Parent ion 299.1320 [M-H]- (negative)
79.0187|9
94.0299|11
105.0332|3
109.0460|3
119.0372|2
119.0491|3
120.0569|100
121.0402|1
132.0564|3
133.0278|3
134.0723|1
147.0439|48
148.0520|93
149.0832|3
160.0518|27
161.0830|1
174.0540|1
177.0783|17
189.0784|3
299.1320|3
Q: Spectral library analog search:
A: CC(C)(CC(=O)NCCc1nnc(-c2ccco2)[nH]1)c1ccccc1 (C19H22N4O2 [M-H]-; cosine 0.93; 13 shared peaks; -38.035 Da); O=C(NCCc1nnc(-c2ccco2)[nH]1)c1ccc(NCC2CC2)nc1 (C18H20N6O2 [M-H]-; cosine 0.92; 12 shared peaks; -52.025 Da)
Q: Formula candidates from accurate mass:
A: C16H17FN4O (+2.1 ppm), C17H26Cl2 (-6.3 ppm), C12H23ClF2N2O2 (-7.8 ppm); 32 CHNOPSFCl formulas within 10 ppm
Q: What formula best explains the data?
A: C16H17FN4O
Q: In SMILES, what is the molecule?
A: Cc1ccc(F)cc1CNCCc1nnc(-c2ccco2)[nH]1
Q: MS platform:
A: Bruker timsTOF Pro 2
Q: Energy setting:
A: 40 eV
Q: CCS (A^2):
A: 174.1
